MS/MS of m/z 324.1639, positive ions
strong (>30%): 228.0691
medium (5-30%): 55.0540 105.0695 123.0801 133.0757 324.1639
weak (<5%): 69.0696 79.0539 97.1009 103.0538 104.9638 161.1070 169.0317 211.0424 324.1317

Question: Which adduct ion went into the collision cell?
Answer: [M+H]+
Question: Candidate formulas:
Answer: C7H21ClF3N9 (+1.8 ppm), C17H25NO3S (+3.4 ppm), C9H21F4N5O3 (-4.4 ppm); 13 CHNOPSFCl formulas within 5 ppm
Question: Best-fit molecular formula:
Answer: C17H25NO3S
Question: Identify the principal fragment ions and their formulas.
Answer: 228.0691 C10H14NO3S+, 123.0801 C8H11O+, 105.0695 C8H9+, 97.1009 C7H13+, 55.0540 C4H7+
Question: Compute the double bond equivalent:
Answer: 6
Question: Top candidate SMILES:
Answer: c1(S(=O)(=O)CC(=O)NC2CCCCCC2)ccc(C)c(C)c1
Question: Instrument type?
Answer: Orbitrap ID-X
Question: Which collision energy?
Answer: NCE 15/20/30/60 merged
